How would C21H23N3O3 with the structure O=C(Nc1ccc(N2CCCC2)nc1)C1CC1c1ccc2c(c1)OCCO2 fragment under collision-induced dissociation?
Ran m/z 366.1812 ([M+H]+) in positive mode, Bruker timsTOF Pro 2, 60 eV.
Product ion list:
122.0723/100% C6H8N3+
136.0987/59%
148.0516/77% C7H6N3O+
162.1036/99% C9H12N3+
164.1192/61% C9H14N3+
190.0984/59% C10H12N3O+
308.1405/61% C18H18N3O2+
310.1556/97% C18H20N3O2+
